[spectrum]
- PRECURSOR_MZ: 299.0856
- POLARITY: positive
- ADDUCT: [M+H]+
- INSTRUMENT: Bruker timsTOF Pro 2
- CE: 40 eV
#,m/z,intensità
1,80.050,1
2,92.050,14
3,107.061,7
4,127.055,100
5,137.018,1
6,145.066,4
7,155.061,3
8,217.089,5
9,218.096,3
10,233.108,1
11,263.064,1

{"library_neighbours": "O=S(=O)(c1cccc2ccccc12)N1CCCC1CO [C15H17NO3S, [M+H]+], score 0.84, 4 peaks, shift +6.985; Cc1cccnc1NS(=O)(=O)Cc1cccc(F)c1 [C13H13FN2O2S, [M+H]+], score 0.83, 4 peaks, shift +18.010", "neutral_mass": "298.0776", "formula": "C16H14N2O2S", "fragments": "127.055 C10H7+; 107.061 C6H7N2+; 92.050 C6H6N+", "smiles": "O=S(=O)(NCc1ccccn1)c1ccc2ccccc2c1"}
